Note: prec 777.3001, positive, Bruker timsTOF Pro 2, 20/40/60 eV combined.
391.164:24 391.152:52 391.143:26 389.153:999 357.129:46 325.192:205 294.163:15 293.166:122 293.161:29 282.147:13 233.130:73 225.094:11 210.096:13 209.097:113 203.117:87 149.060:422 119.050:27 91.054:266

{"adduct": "[2M+H]+", "formula": "C20H24N2O4S", "groups": "amide; methoxy; sulfonamide; benzene ring; piperazine", "smiles": "COCc1cccc(C(=O)N2CCN(S(=O)(=O)Cc3ccccc3)CC2)c1"}
